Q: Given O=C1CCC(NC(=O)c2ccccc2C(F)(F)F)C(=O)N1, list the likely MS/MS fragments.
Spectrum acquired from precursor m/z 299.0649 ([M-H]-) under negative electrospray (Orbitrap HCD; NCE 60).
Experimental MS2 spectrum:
abundant (above 30% of base peak): m/z 41.9981	145.0265
less abundant (5-30%): m/z 68.9953	82.0293	97.0402	110.0244
low abundance (below 5%): m/z 58.0293	111.0197	125.0352	128.0350	146.0242	158.0606	189.0160
